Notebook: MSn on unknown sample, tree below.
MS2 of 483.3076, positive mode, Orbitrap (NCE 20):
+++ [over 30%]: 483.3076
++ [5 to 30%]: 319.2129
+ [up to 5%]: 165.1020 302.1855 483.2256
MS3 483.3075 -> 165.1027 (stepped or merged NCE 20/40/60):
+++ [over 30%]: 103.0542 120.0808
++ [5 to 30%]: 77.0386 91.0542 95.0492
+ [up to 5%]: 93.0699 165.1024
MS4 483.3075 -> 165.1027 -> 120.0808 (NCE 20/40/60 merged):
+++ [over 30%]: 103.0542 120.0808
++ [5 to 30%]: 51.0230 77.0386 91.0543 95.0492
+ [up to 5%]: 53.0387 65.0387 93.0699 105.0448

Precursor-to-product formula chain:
C26H39N6O3+ -(C17H26N4O2)-> C9H13N2O+ -(CH3NO)-> C8H10N+
adduct: [M+H]+
formula: C26H38N6O3
class: Organic acids and derivatives > Carboxylic acids and derivatives > Amino acids, peptides, and analogues
smiles: C1C2CC3CC(C2)CC1(C(=O)NC(CCCN=C(N)N)C(=O)NC(Cc1ccccc1)C(N)=O)C3
